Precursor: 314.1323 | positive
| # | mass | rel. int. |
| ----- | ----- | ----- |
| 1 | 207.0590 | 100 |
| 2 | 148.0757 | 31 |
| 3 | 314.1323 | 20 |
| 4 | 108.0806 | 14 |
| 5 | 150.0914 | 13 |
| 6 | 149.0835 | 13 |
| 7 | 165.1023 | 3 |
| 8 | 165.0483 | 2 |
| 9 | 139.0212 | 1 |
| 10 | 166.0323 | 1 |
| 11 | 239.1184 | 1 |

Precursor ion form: [M+H]+. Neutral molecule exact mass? 313.1249. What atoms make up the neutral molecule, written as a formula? C17H19N3OS. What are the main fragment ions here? 207.0590 C10H11N2OS+, 165.1023 C9H13N2O+, 150.0914 C9H12NO+, 149.0835 C9H11NO+, 148.0757 C9H10NO+, 108.0806 C7H10N+. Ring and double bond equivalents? 10. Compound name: (2E)-2-[1-(4-methoxyphenyl)ethylidene]-N-(3-methylphenyl)hydrazinecarbothioamide. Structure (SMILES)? COc1ccc(C(C)=NNC(=S)Nc2cccc(C)c2)cc1. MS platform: Orbitrap ID-X. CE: 20% (normalized).
